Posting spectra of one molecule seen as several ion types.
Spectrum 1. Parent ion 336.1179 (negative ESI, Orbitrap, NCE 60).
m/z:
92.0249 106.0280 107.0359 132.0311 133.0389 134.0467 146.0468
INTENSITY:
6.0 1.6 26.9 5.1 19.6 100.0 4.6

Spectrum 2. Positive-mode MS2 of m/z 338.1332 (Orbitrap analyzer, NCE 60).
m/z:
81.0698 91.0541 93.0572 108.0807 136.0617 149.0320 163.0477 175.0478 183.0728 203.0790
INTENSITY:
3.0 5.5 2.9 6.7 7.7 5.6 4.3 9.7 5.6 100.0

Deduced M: 337.1252 from 336.1179 as [M-H]-; 337.1259 from 338.1332 as [M+H]+.
formula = C14H14F3N7
fragments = from the [M-H]- precursor, 146.0468 C6H4N5-; 134.0467 C5H4N5-; 133.0389 C5H3N5-; 132.0311 C5H2N5-
smiles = FC(F)(F)c1nc(CNc2ncnc3nc[nH]c23)c2n1CCCC2
